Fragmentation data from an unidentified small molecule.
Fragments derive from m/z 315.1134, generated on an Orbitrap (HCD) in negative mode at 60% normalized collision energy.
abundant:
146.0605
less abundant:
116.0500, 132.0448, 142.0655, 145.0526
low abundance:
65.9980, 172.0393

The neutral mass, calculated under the [M-H]- assumption, is 315.1134 + 1.0073 = 316.1207 Da.
Formula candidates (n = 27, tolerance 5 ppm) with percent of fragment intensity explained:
C10H14F2N8O2 -0.3 ppm, 100%
C12H20N4O4S +0.5 ppm, 98%
C20H16N2O2 -1.6 ppm, 100%
C11H18FN6O2P -1.9 ppm, 100%
C15H16F4N2O +2.5 ppm, 98%
Parsimony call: C20H16N2O2 (-1.6 ppm, RDBE 14) beats C10H14F2N8O2, which covers the fragments equally but needs more heteroatom kinds.
How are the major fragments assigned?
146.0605 C9H8NO-, loss of C11H7NO
145.0526 C9H7NO-, loss of C11H8NO
142.0655 C10H8N-, loss of C10H7NO2
132.0448 C8H6NO-, loss of C12H9NO
116.0500 C8H6N-, loss of C12H9NO2
Each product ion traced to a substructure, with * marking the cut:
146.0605 *Cc1noc2ccc(C)cc12
145.0526 *Cc1noc2ccc(C)cc12
142.0655 *Nc1ccc2ccccc2c1
132.0448 *c1noc2ccc(C)cc12
Result: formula C20H16N2O2, SMILES Cc1ccc2onc(CC(=O)Nc3ccc4ccccc4c3)c2c1
